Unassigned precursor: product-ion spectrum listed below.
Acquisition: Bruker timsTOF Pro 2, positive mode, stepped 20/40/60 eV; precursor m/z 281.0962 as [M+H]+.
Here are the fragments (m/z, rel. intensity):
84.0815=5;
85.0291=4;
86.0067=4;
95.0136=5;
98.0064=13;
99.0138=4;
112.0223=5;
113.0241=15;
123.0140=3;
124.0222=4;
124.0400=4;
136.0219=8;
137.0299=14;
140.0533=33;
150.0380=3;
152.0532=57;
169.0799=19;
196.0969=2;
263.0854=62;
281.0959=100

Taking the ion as [M+H]+, the neutral mass is 281.0962 - 1.0073 = 280.0889 Da.
Tolerance 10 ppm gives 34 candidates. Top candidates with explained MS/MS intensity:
C10H17FN2O4S -1.4 ppm, 96%
C13H16N2O3S +2.7 ppm, 100%
C11H18F2N2S2 +3.5 ppm, 67%
C8H17ClN6OS +5.8 ppm, 88%
C7H17N6O2PS +6.4 ppm, 94%
The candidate C13H16N2O3S wins on explained fragment intensity; error +2.7 ppm, RDBE 7.
Main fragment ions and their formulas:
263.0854 C13H15N2O2S+, loss of water (H2O)
169.0799 C8H13N2S+, loss of C5H4O3
152.0532 C8H10NS+, loss of C5H7NO3
140.0533 C7H10NS+, loss of C6H7NO3
137.0299 C7H7NS+, loss of C6H10NO3
136.0219 C7H6NS+, loss of C6H11NO3
113.0241 C5H5O3+, loss of C8H12N2S
98.0064 C4H4NS+, loss of C9H13NO3
95.0136 C5H3O2+, loss of C8H14N2OS
Fragment-to-structure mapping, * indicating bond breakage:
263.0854 *C(=O)C1CC1C(=O)N1CCCC(c2nccs2)C1
169.0799 *N1CCCC(c2nccs2)C1
152.0532 *CCCC(C*)c1nccs1
113.0241 *C(=O)C1CC1C(=O)O
Hence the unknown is O=C(O)C1CC1C(=O)N1CCCC(c2nccs2)C1, corresponding to C13H16N2O3S.
